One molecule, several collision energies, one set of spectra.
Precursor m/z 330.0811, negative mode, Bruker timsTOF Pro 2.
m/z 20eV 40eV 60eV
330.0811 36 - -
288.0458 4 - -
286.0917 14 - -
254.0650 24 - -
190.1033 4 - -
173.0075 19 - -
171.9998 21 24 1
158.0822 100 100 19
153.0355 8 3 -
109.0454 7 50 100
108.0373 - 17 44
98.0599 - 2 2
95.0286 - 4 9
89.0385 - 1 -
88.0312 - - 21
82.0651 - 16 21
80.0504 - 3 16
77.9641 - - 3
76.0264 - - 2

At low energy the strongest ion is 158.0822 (C7H12NO3-), but at high energy 109.0454 (C7H6F-) outgrows it.
PRECURSOR_TYPE:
[M-H]-
For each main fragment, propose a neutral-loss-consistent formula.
286.0917 C13H17FNO3S-; 254.0650 C12H13FNO2S-; 173.0075 C7H6FO2S-; 171.9998 C7H5FO2S-; 158.0822 C7H12NO3-; 109.0454 C7H6F-; 108.0373 C7H5F-; 88.0312 C7H4-
Suggest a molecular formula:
C14H18FNO5S
In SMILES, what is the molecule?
COCC1(C(=O)O)CCCN1S(=O)(=O)Cc1cccc(F)c1
